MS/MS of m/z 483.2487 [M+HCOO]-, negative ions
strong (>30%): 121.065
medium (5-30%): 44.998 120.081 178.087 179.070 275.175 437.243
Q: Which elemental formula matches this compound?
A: C26H34N2O4
Q: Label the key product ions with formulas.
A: 178.087 C10H12NO2-; 121.065 C8H9O-; 120.081 C8H10N-
Q: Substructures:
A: amide, benzene ring
Q: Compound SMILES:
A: Cc1ccc(C)c(OCC(=O)NC2CCCCC2NC(=O)COc2cc(C)ccc2C)c1
Q: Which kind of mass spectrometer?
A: Orbitrap ID-X, MSn scans merged into one pseudo-MS2
Q: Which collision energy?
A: merged NCE 15/20/40/60
